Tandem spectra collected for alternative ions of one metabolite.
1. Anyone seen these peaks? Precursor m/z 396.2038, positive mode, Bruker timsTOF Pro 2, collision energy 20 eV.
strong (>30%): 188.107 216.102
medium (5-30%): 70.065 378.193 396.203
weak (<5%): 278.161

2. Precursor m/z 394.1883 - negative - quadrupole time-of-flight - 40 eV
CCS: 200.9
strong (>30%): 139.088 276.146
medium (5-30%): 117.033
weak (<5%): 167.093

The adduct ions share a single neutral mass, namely 395.1965 from 396.2038 as [M+H]+, 395.1956 from 394.1883 as [M-H]-.
What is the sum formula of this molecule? C21H25N5O3. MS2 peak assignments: from the [M+H]+ precursor, 378.193 C21H24N5O2+; 278.161 C13H20N5O2+; 216.102 C13H14NO2+; 188.107 C12H14NO+; 70.065 C4H8N+. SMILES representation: Cn1cc(N2CCC(NC(=O)C3CCCN3C(=O)Cc3ccccc3)C2=O)cn1.
